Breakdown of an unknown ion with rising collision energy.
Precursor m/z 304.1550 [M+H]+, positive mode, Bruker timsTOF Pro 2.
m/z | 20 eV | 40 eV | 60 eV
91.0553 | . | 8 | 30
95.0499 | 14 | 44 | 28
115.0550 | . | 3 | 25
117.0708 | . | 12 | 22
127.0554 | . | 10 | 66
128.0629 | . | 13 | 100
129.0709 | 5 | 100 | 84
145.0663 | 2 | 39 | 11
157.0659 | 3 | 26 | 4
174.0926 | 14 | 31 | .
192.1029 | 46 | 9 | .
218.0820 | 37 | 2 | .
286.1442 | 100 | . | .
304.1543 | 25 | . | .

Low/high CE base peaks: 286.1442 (C17H20NO3+) / 128.0629 (C10H8+).
1. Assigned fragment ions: 286.1442 C17H20NO3+; 218.0820 C12H12NO3+; 192.1029 C11H14NO2+; 174.0926 C11H12NO+; 157.0659 C11H9O+; 145.0663 C10H9O+; 129.0709 C10H9+; 128.0629 C10H8+
2. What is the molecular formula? C17H21NO4
3. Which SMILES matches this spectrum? C1(c2ccccc2)CN(C(=O)C2(O)CCCC2)CC1C(=O)O
